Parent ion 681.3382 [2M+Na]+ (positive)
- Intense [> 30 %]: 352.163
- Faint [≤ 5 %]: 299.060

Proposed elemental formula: C18H23N3O3. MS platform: Bruker timsTOF Pro 2. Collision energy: 40 eV. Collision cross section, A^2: 246.6.
